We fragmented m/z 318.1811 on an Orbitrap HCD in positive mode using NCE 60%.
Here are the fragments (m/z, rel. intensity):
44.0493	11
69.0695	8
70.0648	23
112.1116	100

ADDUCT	[M+H]+
NEUTRAL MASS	317.1739
FRAGMENTS	112.1116 C7H14N+, 70.0648 C4H8N+, 69.0695 C5H9+, 44.0493 C2H6N+
FORMULA	C17H23N3O3
RDBE	8
NAME	1-{[3-(3,4-dimethoxyphenyl)-1,2,4-oxadiazol-5-yl]methyl}-4-methylpiperidine
SMILES	COc1ccc(-c2noc(CN3CCC(C)CC3)n2)cc1OC
